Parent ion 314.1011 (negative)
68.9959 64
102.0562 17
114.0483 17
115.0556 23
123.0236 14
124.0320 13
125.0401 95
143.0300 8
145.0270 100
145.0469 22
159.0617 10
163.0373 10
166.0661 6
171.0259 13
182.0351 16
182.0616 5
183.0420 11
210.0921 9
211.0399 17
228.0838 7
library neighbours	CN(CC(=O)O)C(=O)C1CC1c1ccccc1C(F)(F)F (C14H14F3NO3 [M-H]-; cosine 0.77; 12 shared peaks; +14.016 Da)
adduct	[M-H]-
formula	C15H16F3NO3
fragments	124.0320 C10H4-; 123.0236 C10H3-; 115.0556 C9H7-; 102.0562 C4H8NO2-; 68.9959 CF3-
smiles	CC(C(=O)O)N(C)C(=O)C1CC1c1ccccc1C(F)(F)F
instrument	Bruker timsTOF Pro 2
collision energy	60 eV
ccs	169.3
